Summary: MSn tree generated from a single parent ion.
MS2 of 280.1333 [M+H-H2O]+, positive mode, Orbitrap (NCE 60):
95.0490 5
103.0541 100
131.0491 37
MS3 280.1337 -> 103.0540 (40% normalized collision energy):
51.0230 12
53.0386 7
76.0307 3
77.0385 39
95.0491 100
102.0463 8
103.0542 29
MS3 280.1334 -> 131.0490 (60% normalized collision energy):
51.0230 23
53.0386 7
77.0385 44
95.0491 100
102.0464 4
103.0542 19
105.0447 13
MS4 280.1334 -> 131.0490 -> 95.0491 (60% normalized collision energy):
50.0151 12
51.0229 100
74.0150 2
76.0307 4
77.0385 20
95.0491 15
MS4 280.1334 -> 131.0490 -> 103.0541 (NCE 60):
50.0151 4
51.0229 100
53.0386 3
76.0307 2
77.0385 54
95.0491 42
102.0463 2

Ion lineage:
C18H18NO2+ -(C10H11NO2)-> C8H7+
C18H18NO2+ -(C9H11NO)-> C9H7O+ -(C3)-> C6H7O+
C18H18NO2+ -(C9H11NO)-> C9H7O+ -(CO)-> C8H7+
Q: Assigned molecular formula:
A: C18H19NO3
Q: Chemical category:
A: Cinnamic acids and derivatives / Cinnamic acid amides
Q: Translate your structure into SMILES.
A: COc1ccc(C(O)CNC(=O)C=Cc2ccccc2)cc1
Q: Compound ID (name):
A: (-)-aegeline
